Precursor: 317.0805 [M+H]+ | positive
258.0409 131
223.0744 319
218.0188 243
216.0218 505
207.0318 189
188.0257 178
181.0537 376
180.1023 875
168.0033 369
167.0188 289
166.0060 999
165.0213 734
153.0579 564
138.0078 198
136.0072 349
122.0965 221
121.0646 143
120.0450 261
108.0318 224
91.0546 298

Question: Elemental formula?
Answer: C15H13ClN4O2
Question: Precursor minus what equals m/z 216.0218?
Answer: C3H7N3O
Question: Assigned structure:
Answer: Cc1nc(C(NC(=O)c2ccc[nH]2)c2ccc(Cl)cc2)no1
Question: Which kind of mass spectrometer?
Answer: Bruker timsTOF Pro 2
Question: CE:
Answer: 40 eV
Question: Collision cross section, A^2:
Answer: 179.1
